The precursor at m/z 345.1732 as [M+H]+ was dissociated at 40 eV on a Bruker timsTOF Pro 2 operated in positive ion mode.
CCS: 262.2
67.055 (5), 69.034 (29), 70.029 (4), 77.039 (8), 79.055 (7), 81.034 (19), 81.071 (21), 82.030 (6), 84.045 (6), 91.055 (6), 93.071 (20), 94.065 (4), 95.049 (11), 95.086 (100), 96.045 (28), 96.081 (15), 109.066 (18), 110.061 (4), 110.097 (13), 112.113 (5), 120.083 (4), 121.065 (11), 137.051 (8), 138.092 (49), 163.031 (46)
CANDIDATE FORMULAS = C12H27Cl2FN6 (+0.3 ppm), C10H23ClF2N8O (+2.3 ppm), C18H21FN4O2 (+3.1 ppm), C14H26F2O7 (+3.7 ppm), C15H27F3O3S (+7.6 ppm); 52 CHNOPSFCl formulas within 10 ppm
FORMULA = C18H21FN4O2
FRAGMENTS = 163.031 C8H4FN2O+, 95.086 C7H11+, 81.071 C6H9+
DIAGNOSTIC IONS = 77.039 = phenyl
SMILES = CC(NC(=O)N1CC2C(C1)C2(C)C)c1nc(-c2cccc(F)c2)no1
NAME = N-{1-[3-(3-fluorophenyl)-1,2,4-oxadiazol-5-yl]ethyl}-6,6-dimethyl-3-azabicyclo[3.1.0]hexane-3-carboxamide
